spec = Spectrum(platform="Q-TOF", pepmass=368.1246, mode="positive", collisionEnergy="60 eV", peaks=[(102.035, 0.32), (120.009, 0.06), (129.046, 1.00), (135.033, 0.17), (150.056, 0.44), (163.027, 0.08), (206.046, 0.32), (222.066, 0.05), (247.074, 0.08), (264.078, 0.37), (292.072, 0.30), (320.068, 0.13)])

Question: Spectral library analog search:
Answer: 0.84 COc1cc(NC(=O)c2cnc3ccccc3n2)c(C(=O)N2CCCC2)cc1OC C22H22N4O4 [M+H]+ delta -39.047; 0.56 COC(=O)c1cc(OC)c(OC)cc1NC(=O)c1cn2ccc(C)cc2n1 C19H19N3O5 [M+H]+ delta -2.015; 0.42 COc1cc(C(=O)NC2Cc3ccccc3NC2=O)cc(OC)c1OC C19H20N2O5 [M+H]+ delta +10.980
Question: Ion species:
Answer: [M+H]+
Question: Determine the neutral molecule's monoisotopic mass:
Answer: 367.1168
Question: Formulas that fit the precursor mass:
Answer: C19H17N3O5 (+1.4 ppm), C11H18F5N3O5 (+1.8 ppm), C20H18FN3OS (+5.1 ppm), C11H22Cl2F3N5O (+5.4 ppm); 107 CHNOPSFCl formulas within 10 ppm
Question: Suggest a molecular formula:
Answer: C19H17N3O5
Question: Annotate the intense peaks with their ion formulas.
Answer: 320.068 C17H10N3O4+, 292.072 C16H10N3O3+, 264.078 C15H10N3O2+, 206.046 C10H8NO4+, 150.056 C8H8NO2+, 129.046 C8H5N2+, 102.035 C7H4N+
Question: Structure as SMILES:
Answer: COC(=O)c1cc(OC)c(OC)cc1NC(=O)c1cnc2ccccc2n1
